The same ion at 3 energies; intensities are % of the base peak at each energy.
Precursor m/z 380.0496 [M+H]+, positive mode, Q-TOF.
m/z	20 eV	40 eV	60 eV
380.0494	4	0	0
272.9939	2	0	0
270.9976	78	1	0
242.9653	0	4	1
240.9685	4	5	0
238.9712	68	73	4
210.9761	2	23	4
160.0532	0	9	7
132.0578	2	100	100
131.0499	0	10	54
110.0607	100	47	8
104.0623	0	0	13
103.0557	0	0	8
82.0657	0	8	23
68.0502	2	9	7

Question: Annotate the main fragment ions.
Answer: 270.9976 C11H12BrO3+, 238.9712 C10H8BrO2+, 210.9761 C9H8BrO+, 110.0607 C6H8NO+, 82.0657 C5H8N+
Question: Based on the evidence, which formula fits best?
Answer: C17H18BrNO4
Question: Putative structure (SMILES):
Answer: n1oc(C)c(COc2c(Br)ccc(C(=O)OC)c2CC=C)c1C
